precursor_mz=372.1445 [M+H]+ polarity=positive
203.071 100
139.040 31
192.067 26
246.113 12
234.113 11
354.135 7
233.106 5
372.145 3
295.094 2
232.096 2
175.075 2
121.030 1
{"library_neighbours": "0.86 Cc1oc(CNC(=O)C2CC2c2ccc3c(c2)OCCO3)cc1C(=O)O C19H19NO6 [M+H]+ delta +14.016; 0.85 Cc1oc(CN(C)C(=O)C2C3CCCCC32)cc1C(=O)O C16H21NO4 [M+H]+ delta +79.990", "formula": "C20H21NO6", "fragments": "203.071 C12H11O3+, 192.067 C10H10NO3+, 139.040 C7H7O3+", "groups": "carboxylic acid; amide; benzene ring; furan", "smiles": "Cc1oc(CN(C)C(=O)C2CC2c2ccc3c(c2)OCCO3)cc1C(=O)O", "instrument": "Bruker timsTOF Pro 2", "collision_energy": "20 eV", "ccs": "187.6"}
